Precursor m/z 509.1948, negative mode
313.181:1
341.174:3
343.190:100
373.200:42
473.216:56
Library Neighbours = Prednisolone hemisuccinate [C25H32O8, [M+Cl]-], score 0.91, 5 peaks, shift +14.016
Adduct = [M+Cl]-
Formula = C26H34O8
Precursor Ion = C26H34ClO8-
Neutral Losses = ClH (hydrogen chloride) to 473.216
Class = Steroids and steroid derivatives / Pregnane steroids
Smiles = CC1CC2C(C(O)CC3(C)C2CCC3(O)C(=O)COC(=O)CCC(=O)O)C2(C)C=CC(=O)C=C12
Name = Methylprednisolone hemisuccinate
Instrument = Orbitrap ID-X
Collision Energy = NCE 15%
